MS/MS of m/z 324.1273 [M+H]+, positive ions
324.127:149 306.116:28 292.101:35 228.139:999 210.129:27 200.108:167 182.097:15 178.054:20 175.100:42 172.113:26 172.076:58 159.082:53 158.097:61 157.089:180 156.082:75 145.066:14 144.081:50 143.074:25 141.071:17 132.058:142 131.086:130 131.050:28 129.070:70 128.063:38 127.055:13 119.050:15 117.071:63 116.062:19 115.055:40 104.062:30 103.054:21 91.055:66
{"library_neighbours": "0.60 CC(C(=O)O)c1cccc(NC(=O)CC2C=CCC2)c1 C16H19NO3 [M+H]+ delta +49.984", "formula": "C16H21NO4S", "fragments": "157.089 C11H11N+; 156.082 C11H10N+; 132.058 C9H8O+; 131.086 C10H11+; 129.070 C10H9+", "diagnostic_ions": "91.055 = benzyl/tropylium", "smiles": "C1N(S(=O)(=O)C2(COC)CC2)CCC12OCc1ccccc12", "name": "1'-{[1-(methoxymethyl)cyclopropyl]sulfonyl}-3H-spiro[2-benzofuran-1,3'-pyrrolidine]", "instrument": "Bruker timsTOF Pro 2", "collision_energy": "20/40/60 eV combined", "ccs": "169.8"}
